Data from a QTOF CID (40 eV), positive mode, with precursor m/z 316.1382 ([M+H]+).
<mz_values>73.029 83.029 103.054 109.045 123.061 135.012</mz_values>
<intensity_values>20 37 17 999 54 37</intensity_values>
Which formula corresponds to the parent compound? C15H22FNO3S
Can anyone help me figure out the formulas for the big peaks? 135.012 C4H7O3S+, 123.061 C8H8F+, 109.045 C7H6F+
Output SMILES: CC(C)C(Cc1ccc(F)cc1)NC(=O)CCS(C)(=O)=O
